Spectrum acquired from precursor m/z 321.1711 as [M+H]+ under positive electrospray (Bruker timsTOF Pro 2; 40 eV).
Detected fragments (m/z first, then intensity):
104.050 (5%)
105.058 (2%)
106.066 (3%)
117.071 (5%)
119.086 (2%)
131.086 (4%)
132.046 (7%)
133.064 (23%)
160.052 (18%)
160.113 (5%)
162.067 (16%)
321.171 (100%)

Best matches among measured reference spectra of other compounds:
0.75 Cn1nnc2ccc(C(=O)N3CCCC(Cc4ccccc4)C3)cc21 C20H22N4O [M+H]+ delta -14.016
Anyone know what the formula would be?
C19H20N4O
What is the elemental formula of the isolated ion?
C19H21N4O+
Connectivity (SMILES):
Cn1nnc2ccc(C(=O)N3CCCc4ccccc4CC3)cc21
